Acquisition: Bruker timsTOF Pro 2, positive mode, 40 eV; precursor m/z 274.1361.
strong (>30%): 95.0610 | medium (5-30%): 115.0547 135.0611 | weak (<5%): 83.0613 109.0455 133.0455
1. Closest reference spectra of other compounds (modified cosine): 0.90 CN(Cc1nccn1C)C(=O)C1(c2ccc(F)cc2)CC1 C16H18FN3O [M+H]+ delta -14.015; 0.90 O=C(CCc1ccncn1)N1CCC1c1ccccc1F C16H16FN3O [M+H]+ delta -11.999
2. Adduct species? [M+H]+
3. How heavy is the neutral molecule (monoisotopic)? 273.1277
4. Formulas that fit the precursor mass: C15H16FN3O (+4.0 ppm), C7H20FN5O3S (+6.4 ppm), C10H16F5N3 (+8.7 ppm); 15 CHNOPSFCl formulas within 10 ppm
5. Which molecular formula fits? C15H16FN3O
6. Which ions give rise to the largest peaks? 135.0611 C9H8F+; 133.0455 C9H6F+; 115.0547 C9H7+; 109.0455 C7H6F+; 83.0613 C4H7N2+
7. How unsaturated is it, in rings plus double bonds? 9
8. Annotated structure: Cn1cc(CNC(=O)C2(c3ccc(F)cc3)CC2)cn1
9. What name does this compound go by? 1-(4-fluorophenyl)-N-[(1-methyl-1H-pyrazol-4-yl)methyl]cyclopropane-1-carboxamide
